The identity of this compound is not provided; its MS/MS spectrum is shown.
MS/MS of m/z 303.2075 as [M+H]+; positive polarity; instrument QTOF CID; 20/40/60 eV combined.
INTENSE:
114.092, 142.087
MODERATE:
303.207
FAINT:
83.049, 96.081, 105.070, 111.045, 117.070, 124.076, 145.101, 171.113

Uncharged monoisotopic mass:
302.1994
Give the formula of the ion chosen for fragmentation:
C18H27N2O2+
Can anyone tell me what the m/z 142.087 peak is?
C7H12NO2+
Molecular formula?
C18H26N2O2
How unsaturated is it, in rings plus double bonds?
7
What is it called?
6-(3,3-dimethyl-2-phenylazetidin-1-yl)-N-methyl-6-oxohexanamide
Resolved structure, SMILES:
CNC(=O)CCCCC(=O)N1CC(C)(C)C1c1ccccc1
